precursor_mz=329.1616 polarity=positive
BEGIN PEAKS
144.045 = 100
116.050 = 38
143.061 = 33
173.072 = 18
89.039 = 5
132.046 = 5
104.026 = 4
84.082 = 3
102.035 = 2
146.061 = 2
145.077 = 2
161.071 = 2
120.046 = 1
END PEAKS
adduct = [M+H]+
candidate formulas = C10H20N10OS (+0.3 ppm), C17H20N4O3 (+2.4 ppm), C12H29ClN4S2 (+6.4 ppm), C11H25ClN4O5 (+9.1 ppm); 44 CHNOPSFCl formulas within 10 ppm
formula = C17H20N4O3
smiles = O=C1NCCCN(C(=O)Cn2c(C)nc3ccccc3c2=O)C1C
instrument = Bruker timsTOF Pro 2
collision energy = 60 eV
ccs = 176.3
